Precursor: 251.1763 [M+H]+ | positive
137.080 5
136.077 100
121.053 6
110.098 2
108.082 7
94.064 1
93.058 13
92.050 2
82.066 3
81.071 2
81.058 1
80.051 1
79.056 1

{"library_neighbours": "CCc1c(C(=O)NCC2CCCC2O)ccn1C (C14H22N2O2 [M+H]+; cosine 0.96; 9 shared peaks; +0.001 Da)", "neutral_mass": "250.1681", "formula": "C14H22N2O2", "name": "2-ethyl-N-[(1S,3R)-3-(hydroxymethyl)cyclopentyl]-1-methyl-1H-pyrrole-3-carboxamide", "smiles": "n1(C)ccc(C(=O)NC2CCC(CO)C2)c1CC", "instrument": "Bruker timsTOF Pro 2", "collision_energy": "20/40/60 eV combined"}
